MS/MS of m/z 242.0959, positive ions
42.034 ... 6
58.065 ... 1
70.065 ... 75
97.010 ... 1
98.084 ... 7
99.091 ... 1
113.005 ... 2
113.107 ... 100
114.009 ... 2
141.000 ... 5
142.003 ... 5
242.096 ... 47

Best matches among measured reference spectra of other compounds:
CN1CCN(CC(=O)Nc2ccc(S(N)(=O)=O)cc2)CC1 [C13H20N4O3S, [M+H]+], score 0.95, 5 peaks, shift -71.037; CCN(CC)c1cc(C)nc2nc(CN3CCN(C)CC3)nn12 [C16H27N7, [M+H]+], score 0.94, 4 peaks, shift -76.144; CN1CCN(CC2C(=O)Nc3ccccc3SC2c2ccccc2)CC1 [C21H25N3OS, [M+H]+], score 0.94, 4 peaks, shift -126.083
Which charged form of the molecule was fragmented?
[M+H]+
State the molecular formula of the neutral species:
C10H15N3O2S
What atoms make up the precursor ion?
C10H16N3O2S+
Annotate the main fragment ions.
113.107 C6H13N2+, 98.084 C5H10N2+, 70.065 C4H8N+, 42.034 C2H4N+
Q: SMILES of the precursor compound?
C1CN(Cc2nc(C(=O)O)cs2)CCN1C
Instrument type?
Orbitrap ID-X
CE:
stepped or merged NCE 20/30/60
